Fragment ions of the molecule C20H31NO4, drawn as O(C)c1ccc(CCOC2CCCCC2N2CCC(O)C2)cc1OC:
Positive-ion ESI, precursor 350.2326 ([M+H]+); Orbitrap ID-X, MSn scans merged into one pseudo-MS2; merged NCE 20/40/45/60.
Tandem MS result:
70.065 [7] "C4H8N+"; 81.070 [11] "C6H9+"; 86.060 [7] "C4H8NO+"; 91.054 [9] "C7H7+"; 95.049 [7] "C6H7O+"; 100.076 [12] "C5H10NO+"; 135.044 [7] "C8H7O2+"; 150.067 [15] "C9H10O2+"; 150.128 [12] "C10H16N+"; 165.091 [46] "C10H13O2+"; 168.138 [100] "C10H18NO+"; 350.232 [77] "C20H32NO4+"
